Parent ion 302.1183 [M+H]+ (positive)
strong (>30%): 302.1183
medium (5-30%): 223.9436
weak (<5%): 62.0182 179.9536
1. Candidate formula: C17H16FNO3
2. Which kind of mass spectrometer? Orbitrap ID-X
3. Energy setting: 20% (normalized)
